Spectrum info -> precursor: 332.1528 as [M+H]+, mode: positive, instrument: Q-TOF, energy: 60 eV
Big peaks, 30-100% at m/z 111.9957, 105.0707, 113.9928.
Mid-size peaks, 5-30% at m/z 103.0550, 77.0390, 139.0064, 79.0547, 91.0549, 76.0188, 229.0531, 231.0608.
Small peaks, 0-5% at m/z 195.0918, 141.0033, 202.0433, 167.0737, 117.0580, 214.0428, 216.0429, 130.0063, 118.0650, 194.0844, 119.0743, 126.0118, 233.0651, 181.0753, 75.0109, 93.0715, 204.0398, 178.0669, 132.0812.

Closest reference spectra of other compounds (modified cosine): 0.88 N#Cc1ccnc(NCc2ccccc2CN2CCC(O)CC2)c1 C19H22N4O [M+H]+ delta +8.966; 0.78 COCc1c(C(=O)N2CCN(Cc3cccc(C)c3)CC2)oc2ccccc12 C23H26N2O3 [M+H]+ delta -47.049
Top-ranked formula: C18H22ClN3O
Label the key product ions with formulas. 139.0064 C6H4ClN2+; 111.9957 C5H3ClN+; 105.0707 C8H9+; 103.0550 C8H7+; 77.0390 C6H5+
Ring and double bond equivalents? 9
Candidate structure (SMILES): OC1CCN(Cc2ccccc2CNc2ncccc2Cl)CC1
Library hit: 1-[(2-{[(3-chloropyridin-2-yl)amino]methyl}phenyl)methyl]piperidin-4-ol
